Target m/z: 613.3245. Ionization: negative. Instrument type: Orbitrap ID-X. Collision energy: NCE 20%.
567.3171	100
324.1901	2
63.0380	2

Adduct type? [M+HCOO]-. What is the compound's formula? C31H44N4O6. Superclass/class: Carboxylic acids and derivatives / Amino acids, peptides, and analogues. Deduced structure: c1(CC2NC(=O)C(CCCCCC(=O)C3CO3)NC(=O)C3CCCCN3C(=O)C(CC(C)C)NC2=O)ccccc1.
